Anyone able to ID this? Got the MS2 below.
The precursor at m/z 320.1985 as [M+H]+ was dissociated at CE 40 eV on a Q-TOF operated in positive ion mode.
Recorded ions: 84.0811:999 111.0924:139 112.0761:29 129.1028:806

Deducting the [M+H]+ adduct from the precursor gives 320.1985 - 1.0073 = 319.1912 Da.
Taking C17H25N3O3 from the 18 candidates at 10 ppm (+5.1 ppm error, RDBE 7).
Fragments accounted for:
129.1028 C6H13N2O+, loss of C11H13NO2
111.0924 C6H11N2+, loss of C11H15NO3
84.0811 C5H10N+, loss of C12H16N2O3; tetrahydropyridinium (piperidine type)
The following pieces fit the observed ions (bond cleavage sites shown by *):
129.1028 *NC1C(=O)NCCC1C
Verdict: C1(NC(=O)NC(C)COc2cccc(C)c2)C(=O)NCCC1C (formula C17H25N3O3).
